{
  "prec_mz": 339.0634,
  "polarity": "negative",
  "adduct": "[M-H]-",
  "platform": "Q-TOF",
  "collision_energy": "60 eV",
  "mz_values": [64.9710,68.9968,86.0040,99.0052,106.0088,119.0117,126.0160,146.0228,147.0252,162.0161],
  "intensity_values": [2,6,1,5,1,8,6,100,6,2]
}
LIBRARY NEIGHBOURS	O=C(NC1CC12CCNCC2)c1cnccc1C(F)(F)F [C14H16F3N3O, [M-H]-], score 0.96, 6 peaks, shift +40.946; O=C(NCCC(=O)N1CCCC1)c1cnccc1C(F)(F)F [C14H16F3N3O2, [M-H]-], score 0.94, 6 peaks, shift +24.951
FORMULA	C12H15F3N2O4S
SMILES	CCC(C)N(CC(=O)O)S(=O)(=O)c1cnccc1C(F)(F)F
